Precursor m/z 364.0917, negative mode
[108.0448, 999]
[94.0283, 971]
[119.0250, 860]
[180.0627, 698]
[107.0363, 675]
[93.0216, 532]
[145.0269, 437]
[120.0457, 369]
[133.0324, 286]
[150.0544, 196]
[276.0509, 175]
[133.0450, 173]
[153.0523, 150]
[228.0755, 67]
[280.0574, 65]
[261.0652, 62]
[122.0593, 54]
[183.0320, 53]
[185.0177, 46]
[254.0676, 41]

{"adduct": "[M-H]-", "formula": "C17H14F3N3O3", "rdbe": "11", "smiles": "O=C1NCCN(C(=O)c2ncccc2O)C1c1ccc(C(F)(F)F)cc1", "name": "4-(3-hydroxypyridine-2-carbonyl)-3-[4-(trifluoromethyl)phenyl]piperazin-2-one", "instrument": "Bruker timsTOF Pro 2", "collision_energy": "60 eV", "ccs": "192.2"}
